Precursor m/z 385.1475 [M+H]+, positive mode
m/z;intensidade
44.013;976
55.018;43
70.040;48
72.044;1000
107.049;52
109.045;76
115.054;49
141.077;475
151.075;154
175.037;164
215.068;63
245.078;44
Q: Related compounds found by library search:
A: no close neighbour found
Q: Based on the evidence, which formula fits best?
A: C17H19F3N4O3
Q: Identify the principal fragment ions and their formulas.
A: 141.077 C5H9N4O+; 72.044 C3H6NO+; 44.013 CH2NO+
Q: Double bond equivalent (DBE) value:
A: 9
Q: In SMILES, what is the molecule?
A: O=C(CCn1ccnn1)NC1(c2cccc(OC(F)(F)F)c2)CCOCC1
Q: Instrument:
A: Orbitrap ID-X, MSn scans merged into one pseudo-MS2
Q: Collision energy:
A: NCE 15/20/40/60 merged
